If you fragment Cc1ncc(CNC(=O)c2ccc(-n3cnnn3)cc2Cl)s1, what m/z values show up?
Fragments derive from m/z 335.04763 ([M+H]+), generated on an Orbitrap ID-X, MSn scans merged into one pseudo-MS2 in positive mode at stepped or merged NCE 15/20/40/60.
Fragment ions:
strong (>30%): 44.97933 70.99483 112.02149 [C5H6NS+] 179.00070 307.04173
medium (5-30%): 72.98391 88.02147 96.98392 100.02151 [C4H6NS+] 123.99469 [C6H3ClN+] 142.00523 151.00555
